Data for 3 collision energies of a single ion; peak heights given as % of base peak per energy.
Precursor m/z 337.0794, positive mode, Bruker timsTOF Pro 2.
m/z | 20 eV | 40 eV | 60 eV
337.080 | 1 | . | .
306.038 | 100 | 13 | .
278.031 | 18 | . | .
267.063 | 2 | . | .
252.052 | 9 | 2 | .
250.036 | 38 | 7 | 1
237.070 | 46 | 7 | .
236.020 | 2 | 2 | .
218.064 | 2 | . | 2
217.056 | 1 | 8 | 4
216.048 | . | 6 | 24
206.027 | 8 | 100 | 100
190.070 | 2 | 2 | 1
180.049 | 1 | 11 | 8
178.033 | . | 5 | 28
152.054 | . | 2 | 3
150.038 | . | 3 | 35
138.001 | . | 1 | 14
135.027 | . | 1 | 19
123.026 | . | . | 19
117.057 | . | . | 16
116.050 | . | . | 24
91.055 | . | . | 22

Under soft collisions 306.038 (C13H12N3O2S2+) leads; under hard collisions 206.027 (C10H8NO2S+) leads.
1. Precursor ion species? [M+H]+
2. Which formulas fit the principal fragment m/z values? 306.038 C13H12N3O2S2+; 237.070 C11H13N2O2S+; 206.027 C10H8NO2S+; 180.049 C9H10NOS+; 178.033 C9H8NOS+; 150.038 C8H8NS+; 138.001 C6H4NOS+; 135.027 C8H7S+
3. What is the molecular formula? C14H16N4O2S2
4. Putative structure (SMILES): CNC(=O)c1c(NC(=O)c2snnc2C)sc2c1CCCC2
